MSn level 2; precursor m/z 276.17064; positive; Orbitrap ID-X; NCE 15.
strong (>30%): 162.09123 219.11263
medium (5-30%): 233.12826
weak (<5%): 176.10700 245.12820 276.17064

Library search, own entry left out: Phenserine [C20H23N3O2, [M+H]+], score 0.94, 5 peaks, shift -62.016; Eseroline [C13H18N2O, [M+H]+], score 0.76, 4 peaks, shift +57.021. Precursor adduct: [M+H]+. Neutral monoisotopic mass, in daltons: 275.1634. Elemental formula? C15H21N3O2. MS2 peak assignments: 233.12826 C13H17N2O2+; 219.11263 C12H15N2O2+; 176.10700 C11H14NO+; 162.09123 C10H12NO+. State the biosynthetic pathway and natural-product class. Alkaloids / Tryptophan alkaloids. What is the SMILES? CNC(=O)Oc1ccc2c(c1)C1(C)CCN(C)C1N2C. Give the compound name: physostigmine. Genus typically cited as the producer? Streptomyces.
